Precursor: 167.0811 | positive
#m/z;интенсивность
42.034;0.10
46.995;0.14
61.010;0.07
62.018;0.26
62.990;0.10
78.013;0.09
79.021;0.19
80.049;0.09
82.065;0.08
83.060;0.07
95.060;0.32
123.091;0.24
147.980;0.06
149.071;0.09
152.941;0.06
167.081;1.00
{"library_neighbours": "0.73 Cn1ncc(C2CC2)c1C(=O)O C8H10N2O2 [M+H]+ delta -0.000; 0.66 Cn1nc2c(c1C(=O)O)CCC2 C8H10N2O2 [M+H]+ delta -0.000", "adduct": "[M+H]+", "neutral_mass": "166.0742", "candidate_formulas": "C8H10N2O2 (-2.4 ppm)", "formula": "C8H10N2O2", "fragments": "149.071 C8H9N2O+, 123.091 C7H11N2+, 95.060 C5H7N2+, 83.060 C4H7N2+", "neutral_losses": "H2O (water) to 149.071; CO2 (carbon dioxide) to 123.091", "smiles": "Cn1ncc(C(=O)O)c1C1CC1", "instrument": "Orbitrap ID-X", "collision_energy": "NCE 20/30/60 merged"}
